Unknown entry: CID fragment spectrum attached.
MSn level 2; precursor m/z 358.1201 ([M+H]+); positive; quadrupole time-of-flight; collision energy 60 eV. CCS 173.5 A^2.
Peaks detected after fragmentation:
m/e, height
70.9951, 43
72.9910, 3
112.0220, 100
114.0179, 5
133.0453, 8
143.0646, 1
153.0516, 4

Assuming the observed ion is [M+H]+, M is 358.1201 - 1.0073 = 357.1128 Da.
Elemental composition C16H18F3N3OS (+1.6 ppm, RDBE 8), picked from 90 formulas within 10 ppm.
Formulas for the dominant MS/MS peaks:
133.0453 C9H6F+, loss of C7H13F2N3OS
112.0220 C5H6NS+, loss of C11H13F3N2O
The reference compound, FC(F)(F)c1cccc(C(C)NC(=O)N(C)Cc2csc(C)n2)c1, has the formula C16H18F3N3OS.
Exact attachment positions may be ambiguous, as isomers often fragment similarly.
